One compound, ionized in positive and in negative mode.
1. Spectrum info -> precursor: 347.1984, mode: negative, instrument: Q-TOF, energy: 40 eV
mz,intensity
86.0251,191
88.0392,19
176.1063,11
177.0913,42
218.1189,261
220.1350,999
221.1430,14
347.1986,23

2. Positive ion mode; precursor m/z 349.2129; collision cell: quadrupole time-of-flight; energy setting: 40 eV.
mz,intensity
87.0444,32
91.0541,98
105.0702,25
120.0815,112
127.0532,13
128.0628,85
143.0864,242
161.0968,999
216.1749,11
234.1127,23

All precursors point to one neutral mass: 348.2057 from 347.1984 as [M-H]-; 348.2056 from 349.2129 as [M+H]+.
Q: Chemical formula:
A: C19H28N2O4
Q: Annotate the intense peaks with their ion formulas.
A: from the [M-H]- precursor, 220.1350 C13H18NO2-; 218.1189 C13H16NO2-; 86.0251 C3H4NO2-
Q: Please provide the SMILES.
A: CN(CC(=O)O)CC1CN(C(=O)c2ccccc2C(C)(C)C)CCO1
